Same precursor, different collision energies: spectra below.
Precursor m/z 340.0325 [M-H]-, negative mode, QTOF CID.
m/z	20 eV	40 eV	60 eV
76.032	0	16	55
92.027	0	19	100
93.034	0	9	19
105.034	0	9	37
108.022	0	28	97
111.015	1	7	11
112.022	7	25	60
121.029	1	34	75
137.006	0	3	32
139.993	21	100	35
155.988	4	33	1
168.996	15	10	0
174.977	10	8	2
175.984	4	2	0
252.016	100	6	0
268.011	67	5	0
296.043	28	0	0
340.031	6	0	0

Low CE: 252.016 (C11H10NO2S2-) most intense. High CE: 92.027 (C6H4O-) most intense.
Suggest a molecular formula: C14H15NO5S2
Compound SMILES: CCOc1ccc(S(=O)(=O)Nc2cscc2C)cc1C(=O)O
